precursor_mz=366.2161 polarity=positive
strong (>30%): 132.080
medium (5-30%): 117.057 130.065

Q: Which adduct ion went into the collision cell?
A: [M+H]+
Q: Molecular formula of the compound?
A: C22H27N3O2
Q: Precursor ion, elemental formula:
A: C22H28N3O2+
Q: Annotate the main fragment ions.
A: 132.080 C9H10N+; 130.065 C9H8N+; 117.057 C8H7N+
Q: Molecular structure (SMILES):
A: CC(C)CN(C(=O)c1cc(C2CC2)[nH]c(=O)c1)C1CCCc2cccnc21
Q: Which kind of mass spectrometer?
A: Orbitrap ID-X
Q: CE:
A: NCE 60%
